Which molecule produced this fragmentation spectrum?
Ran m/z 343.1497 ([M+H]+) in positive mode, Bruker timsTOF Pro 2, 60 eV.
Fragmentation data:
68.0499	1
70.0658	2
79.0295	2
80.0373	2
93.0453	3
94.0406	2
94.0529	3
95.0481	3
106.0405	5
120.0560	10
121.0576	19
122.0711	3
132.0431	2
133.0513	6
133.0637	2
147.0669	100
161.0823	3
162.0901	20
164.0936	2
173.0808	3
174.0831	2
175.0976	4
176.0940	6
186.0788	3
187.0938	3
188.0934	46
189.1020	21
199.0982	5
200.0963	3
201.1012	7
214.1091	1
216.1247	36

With [M+H]+ as the ion type, we get M = 343.1497 - 1.0073 = 342.1424.
Of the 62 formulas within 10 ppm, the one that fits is C14H17F3N6O (+2.4 ppm, RDBE 8).
Key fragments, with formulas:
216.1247 C11H14N5+, loss of C3H4F3NO
199.0982 C11H11N4+, loss of C3H7F3N2O
188.0934 C9H10N5+, loss of C5H8F3NO
147.0669 C7H7N4+, loss of C7H11F3N2O
133.0513 C6H5N4+, loss of C8H13F3N2O
These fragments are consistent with 1-{1,6-dimethyl-1H-pyrazolo[3,4-d]pyrimidin-4-yl}-N-(2,2,2-trifluoroethyl)pyrrolidine-2-carboxamide, C14H17F3N6O (Cc1nc(N2CCCC2C(=O)NCC(F)(F)F)c2cnn(C)c2n1).
